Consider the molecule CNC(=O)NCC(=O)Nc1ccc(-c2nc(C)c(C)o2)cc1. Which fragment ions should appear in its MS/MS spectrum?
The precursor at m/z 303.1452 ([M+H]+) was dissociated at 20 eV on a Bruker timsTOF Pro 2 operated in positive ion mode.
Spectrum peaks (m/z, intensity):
- s > 30 %: 189.103 [C11H13N2O+] 246.125 [C13H16N3O2+]
- m 5–30 %: 115.051 [C4H7N2O2+] 272.104 [C14H14N3O3+]
- w ≤ 5 %: 87.055 [C3H7N2O+] 303.147 [C15H19N4O3+]
CCS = 178.3
